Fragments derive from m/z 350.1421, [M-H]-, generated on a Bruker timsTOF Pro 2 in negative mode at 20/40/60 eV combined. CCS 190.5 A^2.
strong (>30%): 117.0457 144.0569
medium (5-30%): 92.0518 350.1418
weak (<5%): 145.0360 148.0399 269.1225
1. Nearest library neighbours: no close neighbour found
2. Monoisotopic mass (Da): 351.1495
3. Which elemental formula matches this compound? C19H18FN5O
4. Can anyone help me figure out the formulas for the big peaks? 144.0569 C8H6N3-; 117.0457 C7H5N2-
5. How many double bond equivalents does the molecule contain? 13
6. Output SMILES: O=C(Nc1c(F)cccc1N1CCCC1)c1ncn(-c2ccccc2)n1
